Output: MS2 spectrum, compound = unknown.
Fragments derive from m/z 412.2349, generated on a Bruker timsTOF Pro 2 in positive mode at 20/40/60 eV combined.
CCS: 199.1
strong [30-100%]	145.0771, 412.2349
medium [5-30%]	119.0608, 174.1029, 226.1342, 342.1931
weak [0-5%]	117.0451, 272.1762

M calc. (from [M+H]+): 412.2349 - 1.0073 = 411.2276 Da
There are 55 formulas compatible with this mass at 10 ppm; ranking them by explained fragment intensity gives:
C22H29N5O3 +1.4 ppm, 100%
C16H30N9O2P +3.9 ppm, 100%
C20H31F2N5S +1.9 ppm, 97%
Equal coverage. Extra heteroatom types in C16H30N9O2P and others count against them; C22H29N5O3 stands (+1.4 ppm, RDBE 11).
Fragment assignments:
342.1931 C18H24N5O2+, loss of C4H6O
226.1342 C14H16N3+, loss of C8H14N2O3
174.1029 C10H12N3+, loss of C12H18N2O3
145.0771 C9H9N2+, loss of C13H21N3O3
119.0608 C7H7N2+, loss of C15H23N3O3
Putative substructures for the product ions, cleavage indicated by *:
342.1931 *c1noc(C2(OCC)CCN(Cc3cn4c(C)cccc4n3)CC2)n1
226.1342 *C1(*)CCN(Cc2cn3c(C)cccc3n2)CC1
145.0771 *Cc1cn2c(C)cccc2n1
119.0608 *c1cn2c(*)cccc2n1
Structure: CCOC1(c2nc(C3CCCO3)no2)CCN(Cc2cn3c(C)cccc3n2)CC1 (C22H29N5O3).
